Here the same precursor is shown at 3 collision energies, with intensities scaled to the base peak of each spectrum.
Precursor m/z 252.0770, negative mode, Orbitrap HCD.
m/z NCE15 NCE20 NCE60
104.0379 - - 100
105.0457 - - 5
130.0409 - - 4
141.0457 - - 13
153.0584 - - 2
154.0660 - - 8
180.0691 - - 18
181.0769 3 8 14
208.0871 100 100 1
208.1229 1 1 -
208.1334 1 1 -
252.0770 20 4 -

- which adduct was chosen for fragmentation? [M-H]-
- Top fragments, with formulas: 208.0871 C13H10N3-; 141.0457 C9H5N2-
- Which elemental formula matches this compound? C14H11N3O2
- Output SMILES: O=C(O)c1c[nH]cc1-c1cnn(-c2ccccc2)c1
- Best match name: 4-(1-phenyl-1H-pyrazol-4-yl)-1H-pyrrole-3-carboxylic acid
